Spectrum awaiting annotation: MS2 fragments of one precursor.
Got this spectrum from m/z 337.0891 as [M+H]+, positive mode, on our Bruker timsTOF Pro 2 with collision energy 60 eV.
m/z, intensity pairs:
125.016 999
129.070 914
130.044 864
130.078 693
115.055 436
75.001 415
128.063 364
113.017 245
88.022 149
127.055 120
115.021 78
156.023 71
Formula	C15H17ClN4OS
Groups	urea, benzene ring, aryl chloride
Smiles	CCc1nnc(NC(=O)NC(c2ccc(Cl)cc2)C2CC2)s1
